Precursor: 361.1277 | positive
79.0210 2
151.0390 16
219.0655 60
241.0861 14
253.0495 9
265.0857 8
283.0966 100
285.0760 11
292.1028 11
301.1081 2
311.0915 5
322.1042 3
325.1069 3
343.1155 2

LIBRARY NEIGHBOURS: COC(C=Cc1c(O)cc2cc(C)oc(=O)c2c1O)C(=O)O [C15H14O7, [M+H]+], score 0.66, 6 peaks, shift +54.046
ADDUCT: [M+H]+
NEUTRAL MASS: 360.1209
CANDIDATE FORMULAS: C14H21ClN4O5 (+1.0 ppm), C19H20O7 (-1.3 ppm), C10H22F2N6O2S2 (-2.6 ppm), C10H19F3N6O3S (+3.6 ppm); 53 CHNOPSFCl formulas within 5 ppm
FORMULA: C19H20O7
SMILES: COC(=O)C1C(CC(C)=O)C=CC(O)C12Oc1cc(C)cc(O)c1C2=O
INSTRUMENT: Orbitrap ID-X
COLLISION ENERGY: NCE 20
